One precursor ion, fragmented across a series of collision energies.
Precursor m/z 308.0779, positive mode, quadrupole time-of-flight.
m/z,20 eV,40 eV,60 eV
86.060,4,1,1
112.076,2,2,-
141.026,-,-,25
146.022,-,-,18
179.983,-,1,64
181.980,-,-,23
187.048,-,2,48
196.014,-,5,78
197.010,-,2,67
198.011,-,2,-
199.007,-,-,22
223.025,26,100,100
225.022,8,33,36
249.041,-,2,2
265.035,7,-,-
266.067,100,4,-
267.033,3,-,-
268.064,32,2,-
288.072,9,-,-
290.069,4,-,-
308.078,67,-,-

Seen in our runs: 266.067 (C10H12ClF3N3+) tops the low-energy scan, 223.025 (C8H7ClF3N2+) tops the high-energy scan.
1. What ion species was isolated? [M+H]+
2. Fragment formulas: 266.067 C10H12ClF3N3+; 223.025 C8H7ClF3N2+; 197.010 C6H5ClF3N2+; 187.048 C8H6F3N2+; 179.983 C6H2ClF3N+; 146.022 C6H3F3N+; 141.026 C6H3F2N2+
3. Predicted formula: C12H13ClF3N3O
4. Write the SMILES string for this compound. CC(=O)N1CCN(c2ncc(C(F)(F)F)cc2Cl)CC1
5. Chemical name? 1-{4-[3-chloro-5-(trifluoromethyl)pyridin-2-yl]piperazin-1-yl}ethan-1-one
